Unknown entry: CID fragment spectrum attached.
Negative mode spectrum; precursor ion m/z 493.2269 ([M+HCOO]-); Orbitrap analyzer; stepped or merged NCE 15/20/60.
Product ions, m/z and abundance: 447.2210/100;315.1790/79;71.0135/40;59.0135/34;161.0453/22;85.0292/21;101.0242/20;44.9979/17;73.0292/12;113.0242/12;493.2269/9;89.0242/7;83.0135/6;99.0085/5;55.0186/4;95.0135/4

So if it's [M+HCOO]-, the molecule itself is 493.2269 - 44.9982 = 448.2287 Da.
There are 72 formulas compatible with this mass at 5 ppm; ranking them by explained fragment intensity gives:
C25H36O5S +0.8 ppm, 100%
C17H32N6O8 +1.2 ppm, 100%
C21H36O10 -4.8 ppm, 100%
Parsimony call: C21H36O10 (-4.8 ppm, RDBE 4) beats C25H36O5S, which covers the fragments equally but needs more heteroatom kinds.
Top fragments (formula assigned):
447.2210 C21H35O10-, loss of formic acid from the adduct (CH2O2)
315.1790 C16H27O6-, loss of C6H10O6
161.0453 C6H9O5-, loss of C16H28O7
101.0242 C4H5O3-, loss of C18H32O9
85.0292 C4H5O2-, loss of C18H32O10
73.0292 C3H5O2-, loss of C19H32O10
71.0135 C3H3O2-, loss of C19H34O10
59.0135 C2H3O2-, loss of C20H34O10; acetate or sugar cross-ring ion
44.9979 CHO2-, loss of C21H36O10
Observed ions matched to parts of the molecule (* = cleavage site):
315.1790 *OCC1OC(OC(C)(C=C)CCC=C(C)C)C(O)C(O)C1O
161.0453 *COC1OCC(O)C(O)C1O
101.0242 *CC(O)C(O)C(*)O
73.0292 *CC(O)C(*)O
Molecule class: Fatty acyl glycosides
Assigned: (R)-Linalyl beta-vicianoside / C21H36O10 / C=CC(C)(CCC=C(C)C)OC1OC(COC2OCC(O)C(O)C2O)C(O)C(O)C1O
Stereoisomers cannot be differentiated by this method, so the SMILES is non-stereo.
